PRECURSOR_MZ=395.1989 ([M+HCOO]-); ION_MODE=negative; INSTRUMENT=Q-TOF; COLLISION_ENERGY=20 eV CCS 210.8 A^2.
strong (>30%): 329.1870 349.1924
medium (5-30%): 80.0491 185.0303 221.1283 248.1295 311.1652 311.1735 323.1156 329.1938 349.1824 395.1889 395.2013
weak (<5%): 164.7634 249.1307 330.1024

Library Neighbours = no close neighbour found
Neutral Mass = 350.2006
Formula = C19H27FN2O3
Neutral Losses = CH2O2 (formic acid from the adduct) to 349.1924
Smiles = CC1(C)C(NC(=O)N2CCC(F)(CO)C2)CC1OCc1ccccc1
